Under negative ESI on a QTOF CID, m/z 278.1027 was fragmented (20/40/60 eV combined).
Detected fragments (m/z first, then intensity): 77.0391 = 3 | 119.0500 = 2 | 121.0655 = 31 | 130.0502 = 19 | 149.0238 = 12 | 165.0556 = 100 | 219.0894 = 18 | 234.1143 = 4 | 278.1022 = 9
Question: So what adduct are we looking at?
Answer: [M-H]-
Question: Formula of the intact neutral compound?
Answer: C14H17NO5
Question: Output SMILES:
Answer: COC(C(=O)N1CCOCC1C(=O)O)c1ccccc1
Question: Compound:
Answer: 4-[(2R)-2-methoxy-2-phenylacetyl]morpholine-3-carboxylic acid
